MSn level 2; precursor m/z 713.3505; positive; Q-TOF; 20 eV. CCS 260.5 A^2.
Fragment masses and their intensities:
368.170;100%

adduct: [2M+Na]+
formula: C17H23N5O3
